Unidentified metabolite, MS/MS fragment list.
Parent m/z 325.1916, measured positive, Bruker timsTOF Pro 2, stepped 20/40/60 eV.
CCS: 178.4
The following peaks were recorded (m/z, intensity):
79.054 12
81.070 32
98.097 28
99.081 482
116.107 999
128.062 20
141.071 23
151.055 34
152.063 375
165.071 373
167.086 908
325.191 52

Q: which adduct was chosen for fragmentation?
[M+H]+
For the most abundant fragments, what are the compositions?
167.086 C13H11+; 165.071 C13H9+; 116.107 C6H14NO+; 99.081 C6H11O+; 81.070 C6H9+
Determine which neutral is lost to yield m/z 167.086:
C7H14N2O2
Deduce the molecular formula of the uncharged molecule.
C20H24N2O2
RDB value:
10
SMILES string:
C1CCOC1C(C)NC(=O)NC(c1ccccc1)c1ccccc1
